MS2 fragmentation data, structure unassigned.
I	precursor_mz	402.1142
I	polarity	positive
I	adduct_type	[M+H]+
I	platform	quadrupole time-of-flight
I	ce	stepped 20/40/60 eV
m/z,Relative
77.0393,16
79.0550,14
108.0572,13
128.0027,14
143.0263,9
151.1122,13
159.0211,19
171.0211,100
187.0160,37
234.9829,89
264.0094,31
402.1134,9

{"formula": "C18H24ClNO5S", "smiles": "COc1cc(Cl)c(S(=O)(=O)N2CC3(CCOCC3)C2C2CC2)cc1OC"}
